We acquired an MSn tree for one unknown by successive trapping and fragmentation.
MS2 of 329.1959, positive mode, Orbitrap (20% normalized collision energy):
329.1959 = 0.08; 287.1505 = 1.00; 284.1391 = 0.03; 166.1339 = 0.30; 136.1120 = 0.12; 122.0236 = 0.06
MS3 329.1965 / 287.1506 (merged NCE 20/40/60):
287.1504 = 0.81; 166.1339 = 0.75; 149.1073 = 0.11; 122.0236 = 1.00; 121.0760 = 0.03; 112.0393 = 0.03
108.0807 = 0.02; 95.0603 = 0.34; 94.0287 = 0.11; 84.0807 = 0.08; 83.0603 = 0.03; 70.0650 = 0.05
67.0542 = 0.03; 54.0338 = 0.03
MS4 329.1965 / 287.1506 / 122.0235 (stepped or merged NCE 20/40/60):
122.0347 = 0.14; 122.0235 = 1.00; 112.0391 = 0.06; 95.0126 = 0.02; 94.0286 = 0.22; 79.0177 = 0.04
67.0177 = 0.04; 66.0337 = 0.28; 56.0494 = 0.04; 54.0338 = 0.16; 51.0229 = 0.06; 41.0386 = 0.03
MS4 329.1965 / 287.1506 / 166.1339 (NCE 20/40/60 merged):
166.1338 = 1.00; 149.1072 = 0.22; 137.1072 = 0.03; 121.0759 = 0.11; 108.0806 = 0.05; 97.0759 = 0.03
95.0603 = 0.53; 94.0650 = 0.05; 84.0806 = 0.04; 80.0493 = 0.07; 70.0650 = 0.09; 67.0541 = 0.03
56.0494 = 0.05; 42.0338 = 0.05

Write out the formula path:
C18H25N4O2+, minus C3H6 gives C15H19N4O2+, minus C9H15N3 gives C6H4NO2+
C18H25N4O2+, minus C3H6 gives C15H19N4O2+, minus C6H3NO2 gives C9H16N3+
Adduct: [M+H]+
Formula: C18H24N4O2
Smiles: CC(C)Oc1ccc(C(=O)N2CCCC(c3cnn(C)c3)C2)cn1
